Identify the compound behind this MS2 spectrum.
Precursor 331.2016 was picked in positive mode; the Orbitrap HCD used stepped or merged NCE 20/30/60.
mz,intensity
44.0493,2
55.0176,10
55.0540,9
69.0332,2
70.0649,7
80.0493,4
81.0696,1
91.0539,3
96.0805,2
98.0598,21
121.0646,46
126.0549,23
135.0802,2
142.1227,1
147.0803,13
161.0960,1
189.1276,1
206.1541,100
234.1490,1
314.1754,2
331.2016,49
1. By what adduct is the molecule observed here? [M+H]+
2. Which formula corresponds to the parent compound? C19H26N2O3
3. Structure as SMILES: COc1ccc(CC2CCCN(C(=O)C3CCNC(=O)C3)C2)cc1
